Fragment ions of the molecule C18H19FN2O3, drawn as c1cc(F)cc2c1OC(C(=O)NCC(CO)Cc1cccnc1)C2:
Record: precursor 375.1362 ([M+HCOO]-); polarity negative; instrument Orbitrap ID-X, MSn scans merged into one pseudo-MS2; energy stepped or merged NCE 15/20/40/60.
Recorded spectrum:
Intense, > 30 % at m/z 137.0408 [C8H6FO-]	329.1306 [C18H18FN2O3-].
Moderate, 5–30 % at m/z 41.9984 [CNO-]	44.9978	72.0454 [C3H6NO-]	89.0398 [C7H5-]	135.0253 [C8H4FO-]	162.0361 [C9H5FNO-]	163.0201 [C9H4FO2-]	180.0467 [C9H7FNO2-].
Faint, ≤ 5 % at m/z 41.0032 [C2HO-]	67.0189 [C4H3O-]	111.0254 [C6H4FO-]	117.0348 [C8H5O-]	118.0664 [C8H8N-]	165.0358 [C9H6FO2-].
